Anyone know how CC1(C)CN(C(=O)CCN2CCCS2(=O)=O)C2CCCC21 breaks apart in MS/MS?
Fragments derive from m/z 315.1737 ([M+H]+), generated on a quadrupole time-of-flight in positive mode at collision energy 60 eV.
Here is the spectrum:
(134.028 1.000) [C4H8NO2S+] / (81.070 0.359) [C6H9+] / (109.102 0.225) [C8H13+] / (70.066 0.156) [C4H8N+] / (140.144 0.140) [C9H18N+] / (67.055 0.096) [C5H7+] / (123.117 0.093) [C9H15+] / (194.154 0.085) [C12H20NO+] / (79.054 0.083) [C6H7+] / (95.086 0.062) [C7H11+] / (72.044 0.056) [C3H6NO+] / (136.025 0.054)
CCS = 171.1
